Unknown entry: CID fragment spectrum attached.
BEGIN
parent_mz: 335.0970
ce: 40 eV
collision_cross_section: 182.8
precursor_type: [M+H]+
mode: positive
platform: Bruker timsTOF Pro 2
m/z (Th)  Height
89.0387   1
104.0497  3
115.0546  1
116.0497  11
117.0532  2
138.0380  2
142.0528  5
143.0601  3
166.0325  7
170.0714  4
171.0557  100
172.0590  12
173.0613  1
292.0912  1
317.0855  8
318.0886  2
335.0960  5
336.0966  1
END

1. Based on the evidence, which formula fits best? C18H14N4OS
2. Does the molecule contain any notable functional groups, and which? amide; nitrile; benzene ring; thiophene; pyrazole
3. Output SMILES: N#Cc1c(NC(=O)c2ccn(-c3ccccc3)n2)sc2c1CCC2
4. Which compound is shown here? N-{3-cyano-4H,5H,6H-cyclopenta[b]thiophen-2-yl}-1-phenyl-1H-pyrazole-3-carboxamide
